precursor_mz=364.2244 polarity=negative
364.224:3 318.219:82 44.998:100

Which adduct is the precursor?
[M+HCOO]-
Mass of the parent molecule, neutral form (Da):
319.2260
What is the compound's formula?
C18H29N3O2
In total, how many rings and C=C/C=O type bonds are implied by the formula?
6
Structure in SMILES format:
CCCCNC(=O)CC1CCN(C(=O)c2[nH]c(C)cc2C)CC1
MS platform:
Orbitrap ID-X
Collision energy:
NCE 15
